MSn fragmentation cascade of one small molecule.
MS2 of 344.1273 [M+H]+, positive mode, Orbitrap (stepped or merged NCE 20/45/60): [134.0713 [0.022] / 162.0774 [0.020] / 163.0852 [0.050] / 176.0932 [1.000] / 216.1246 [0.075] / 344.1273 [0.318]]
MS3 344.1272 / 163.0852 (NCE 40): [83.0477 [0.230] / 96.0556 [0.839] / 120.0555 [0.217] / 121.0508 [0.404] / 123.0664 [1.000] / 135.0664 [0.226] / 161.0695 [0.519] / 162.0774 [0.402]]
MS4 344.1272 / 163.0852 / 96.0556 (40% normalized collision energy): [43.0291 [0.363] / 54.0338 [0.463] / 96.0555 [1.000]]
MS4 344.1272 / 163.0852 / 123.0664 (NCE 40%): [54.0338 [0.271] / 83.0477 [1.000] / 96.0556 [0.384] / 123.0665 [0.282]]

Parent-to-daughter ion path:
C17H19ClN5O+, minus C10H10ClO gives C7H9N5+, minus C2H2N gives C5H7N4+
Best-fit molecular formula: C17H18ClN5O
Candidate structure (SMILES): C(C)c1cc(N2CCC(Oc3ccc(Cl)cc3)C2)n2ncnc2n1
